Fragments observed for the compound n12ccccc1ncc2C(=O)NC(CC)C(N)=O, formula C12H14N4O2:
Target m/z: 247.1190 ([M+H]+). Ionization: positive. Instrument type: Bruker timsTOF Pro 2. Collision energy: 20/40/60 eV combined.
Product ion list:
>30%: 119.0608 [C7H7N2+]	202.0983 [C11H12N3O+] | 5-30%: 78.0344	118.0529 [C7H6N2+]	247.1198 [C12H15N4O2+] | <5%: 145.0403 [C8H5N2O+]	173.0588
